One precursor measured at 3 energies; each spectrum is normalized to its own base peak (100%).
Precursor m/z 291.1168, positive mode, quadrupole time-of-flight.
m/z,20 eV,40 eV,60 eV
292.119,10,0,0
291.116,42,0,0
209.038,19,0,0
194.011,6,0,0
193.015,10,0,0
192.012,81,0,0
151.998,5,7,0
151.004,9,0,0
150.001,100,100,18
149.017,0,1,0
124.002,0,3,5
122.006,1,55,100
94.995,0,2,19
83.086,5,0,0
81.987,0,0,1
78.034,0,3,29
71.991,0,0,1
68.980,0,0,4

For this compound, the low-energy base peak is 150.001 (C7H4NOS+) and the high-energy base peak is 122.006 (C6H4NS+).
1. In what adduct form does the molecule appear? [M+H]+
2. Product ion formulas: 209.038 C9H9N2O2S+, 192.012 C9H6NO2S+, 150.001 C7H4NOS+, 122.006 C6H4NS+
3. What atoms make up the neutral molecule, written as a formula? C15H18N2O2S
4. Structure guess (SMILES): CC1(C)CC(NC(=O)c2c(-c3cccs3)noc2C)C1
